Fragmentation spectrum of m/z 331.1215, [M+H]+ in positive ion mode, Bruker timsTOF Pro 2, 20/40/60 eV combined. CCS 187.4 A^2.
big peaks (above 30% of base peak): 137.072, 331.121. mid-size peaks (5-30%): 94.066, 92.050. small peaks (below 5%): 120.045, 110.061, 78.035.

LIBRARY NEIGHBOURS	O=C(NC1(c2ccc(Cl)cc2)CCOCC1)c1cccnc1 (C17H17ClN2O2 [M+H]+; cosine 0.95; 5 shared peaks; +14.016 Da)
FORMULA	C18H19ClN2O2
FRAGMENTS	94.066 C6H8N+, 92.050 C6H6N+
SMILES	Cc1ccc(C(=O)NC2(c3ccc(Cl)cc3)CCOCC2)cn1
